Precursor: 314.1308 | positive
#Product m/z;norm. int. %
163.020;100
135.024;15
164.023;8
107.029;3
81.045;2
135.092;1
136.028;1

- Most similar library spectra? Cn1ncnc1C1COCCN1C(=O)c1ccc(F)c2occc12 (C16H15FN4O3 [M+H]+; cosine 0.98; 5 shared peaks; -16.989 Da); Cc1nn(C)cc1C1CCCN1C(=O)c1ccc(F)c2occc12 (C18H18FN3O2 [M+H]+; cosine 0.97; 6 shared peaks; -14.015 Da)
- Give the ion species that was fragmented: [M+H]+
- Identify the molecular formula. C17H16FN3O2
- Precursor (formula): C17H17FN3O2+
- Inferred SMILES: o1ccc2c(C(=O)N3CCCCC3c3cn[nH]c3)ccc(F)c12
- Instrument: Bruker timsTOF Pro 2
- Collision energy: 40 eV
- Collision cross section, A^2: 170.4
